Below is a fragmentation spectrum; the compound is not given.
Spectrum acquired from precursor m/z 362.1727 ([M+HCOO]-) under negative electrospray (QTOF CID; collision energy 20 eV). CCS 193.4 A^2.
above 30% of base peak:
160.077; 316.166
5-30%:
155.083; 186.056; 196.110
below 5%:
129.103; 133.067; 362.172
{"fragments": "316.166 C17H22N3O3-; 186.056 C11H8NO2-; 160.077 C10H10NO-; 155.083 C7H11N2O2-; 129.103 C6H13N2O-", "formula": "C17H23N3O3", "groups": "amide, urea, benzene ring, furan", "smiles": "Cc1c(CNC(=O)NCCNC(=O)C(C)C)oc2ccccc12"}
